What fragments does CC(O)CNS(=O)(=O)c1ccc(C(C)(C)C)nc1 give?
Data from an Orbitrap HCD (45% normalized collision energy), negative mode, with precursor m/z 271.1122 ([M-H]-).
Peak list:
mz_array = [64.9698, 149.1079, 150.0919, 198.0589, 213.0697, 271.1118]
intensity_array = [4, 15, 3, 27, 100, 4]
label = ["HO2S-", "", "", "C9H12NO2S-", "C9H13N2O2S-", "C12H19N2O3S-"]
